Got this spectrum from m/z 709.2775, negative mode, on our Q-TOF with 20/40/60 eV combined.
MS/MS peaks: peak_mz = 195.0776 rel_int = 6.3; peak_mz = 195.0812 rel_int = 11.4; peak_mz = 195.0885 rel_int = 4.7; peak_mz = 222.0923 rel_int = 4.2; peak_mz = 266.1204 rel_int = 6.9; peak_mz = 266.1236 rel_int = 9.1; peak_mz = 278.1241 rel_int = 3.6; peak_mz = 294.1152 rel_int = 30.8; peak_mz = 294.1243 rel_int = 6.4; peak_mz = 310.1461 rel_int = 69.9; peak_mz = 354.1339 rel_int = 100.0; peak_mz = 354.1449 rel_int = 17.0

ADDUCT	[2M-H]-
FORMULA	C20H21NO5
FRAGMENTS	354.1339 C20H20NO5-; 310.1461 C19H20NO3-; 294.1152 C18H16NO3-; 266.1204 C17H16NO2-; 195.0812 C14H11O-
RDBE	11
SMILES	COC(C)(C(=O)O)C(=O)NCc1ccc(-c2ccc3c(c2)CCO3)cc1
